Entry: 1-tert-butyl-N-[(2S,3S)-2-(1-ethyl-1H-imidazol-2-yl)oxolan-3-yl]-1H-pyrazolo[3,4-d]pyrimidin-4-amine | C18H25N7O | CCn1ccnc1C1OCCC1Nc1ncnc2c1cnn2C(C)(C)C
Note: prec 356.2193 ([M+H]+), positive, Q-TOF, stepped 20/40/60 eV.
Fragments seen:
Large (>30%):
356.220 [C18H26N7O+]	165.103 [C9H13N2O+]
Medium (5-30%):
300.158 [C14H18N7O+]	282.147 [C14H16N7+]	186.078 [C9H8N5+]	147.092 [C9H11N2+]	137.072 [C7H9N2O+]	123.056 [C6H7N2O+]	97.077 [C5H9N2+]
Small (<5%):
135.092 [C8H11N2+]
Ion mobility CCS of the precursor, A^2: 191.2
